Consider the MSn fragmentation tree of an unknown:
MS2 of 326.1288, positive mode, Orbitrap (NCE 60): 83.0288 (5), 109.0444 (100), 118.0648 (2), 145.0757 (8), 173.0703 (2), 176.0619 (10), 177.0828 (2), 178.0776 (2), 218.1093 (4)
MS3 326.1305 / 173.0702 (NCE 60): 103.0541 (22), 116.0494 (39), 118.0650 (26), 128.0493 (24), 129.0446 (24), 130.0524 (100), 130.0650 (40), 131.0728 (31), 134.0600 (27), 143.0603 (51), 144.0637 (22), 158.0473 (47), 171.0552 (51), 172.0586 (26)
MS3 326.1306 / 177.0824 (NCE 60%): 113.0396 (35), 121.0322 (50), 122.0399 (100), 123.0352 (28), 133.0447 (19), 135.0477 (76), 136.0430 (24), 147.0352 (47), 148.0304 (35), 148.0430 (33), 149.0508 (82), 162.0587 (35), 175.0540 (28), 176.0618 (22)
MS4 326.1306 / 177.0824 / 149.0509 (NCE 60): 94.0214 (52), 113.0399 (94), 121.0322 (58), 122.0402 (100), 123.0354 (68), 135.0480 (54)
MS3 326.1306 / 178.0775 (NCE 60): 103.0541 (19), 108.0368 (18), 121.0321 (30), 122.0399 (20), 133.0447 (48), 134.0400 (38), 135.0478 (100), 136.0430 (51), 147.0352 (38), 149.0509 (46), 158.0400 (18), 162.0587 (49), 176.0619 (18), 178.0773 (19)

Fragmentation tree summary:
C18H17FN3O2+, minus C8H8FNO gives C10H9N2O+
Adduct: [M+H]+
Formula: C18H16FN3O2
Smiles: Cc1cc2cc(NC(=O)C(=O)NCc3ccc(F)cc3)ccc2[nH]1
